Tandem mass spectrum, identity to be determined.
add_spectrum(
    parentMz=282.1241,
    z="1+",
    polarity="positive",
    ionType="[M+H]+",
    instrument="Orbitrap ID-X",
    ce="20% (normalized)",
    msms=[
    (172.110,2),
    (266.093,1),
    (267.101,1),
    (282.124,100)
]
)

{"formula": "C16H15N3O2", "smiles": "COc1cc2ncnc(Nc3ccccc3)c2cc1OC"}
